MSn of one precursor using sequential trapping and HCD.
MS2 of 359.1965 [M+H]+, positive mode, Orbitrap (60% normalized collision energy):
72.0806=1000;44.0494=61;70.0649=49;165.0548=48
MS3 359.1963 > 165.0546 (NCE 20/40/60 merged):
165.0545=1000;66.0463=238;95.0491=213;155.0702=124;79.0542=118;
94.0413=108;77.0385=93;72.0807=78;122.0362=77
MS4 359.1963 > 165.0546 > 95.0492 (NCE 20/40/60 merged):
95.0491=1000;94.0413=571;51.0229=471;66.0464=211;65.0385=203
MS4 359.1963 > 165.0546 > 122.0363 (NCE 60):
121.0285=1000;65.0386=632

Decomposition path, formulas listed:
C20H27N2O4+ -(C11H18N2O)-> C9H9O3+ -(C3H2O2)-> C6H7O+
C20H27N2O4+ -(C11H18N2O)-> C9H9O3+ -(C2H3O)-> C7H6O2+
Formula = C20H26N2O4
Class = Benzene and substituted derivatives / Benzoic acids and derivatives
Smiles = COc1ccc(C(=O)NCc2ccc(OCCN(C)C)cc2)cc1OC
Name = Itopride
